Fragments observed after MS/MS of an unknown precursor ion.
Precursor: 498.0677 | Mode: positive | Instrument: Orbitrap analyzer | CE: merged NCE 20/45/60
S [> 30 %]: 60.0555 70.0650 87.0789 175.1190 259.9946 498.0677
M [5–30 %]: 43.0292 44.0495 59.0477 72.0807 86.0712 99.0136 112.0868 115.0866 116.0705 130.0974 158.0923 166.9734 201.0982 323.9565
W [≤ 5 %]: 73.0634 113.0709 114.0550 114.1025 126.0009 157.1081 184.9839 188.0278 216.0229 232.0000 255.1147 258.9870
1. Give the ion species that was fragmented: [M+H]+
2. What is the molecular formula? C17H19N7O5S3
3. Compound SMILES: NC(N)=NCCCC(NC(=O)c1sccc1NS(=O)(=O)c1cccc2nsnc12)C(=O)O
